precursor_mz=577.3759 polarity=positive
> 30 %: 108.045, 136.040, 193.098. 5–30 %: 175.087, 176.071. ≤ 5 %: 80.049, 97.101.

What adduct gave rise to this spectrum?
[2M+H]+
Anyone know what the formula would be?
C17H24N2O2
Detected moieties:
amide, pyridine
Which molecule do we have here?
N-cyclopropyl-6-hydroxy-4-methyl-N-(4-methylcyclohexyl)pyridine-2-carboxamide
Q: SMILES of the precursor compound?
Cc1cc(O)nc(C(=O)N(C2CCC(C)CC2)C2CC2)c1
Instrument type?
Bruker timsTOF Pro 2
Energy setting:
60 eV
CCS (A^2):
248.7
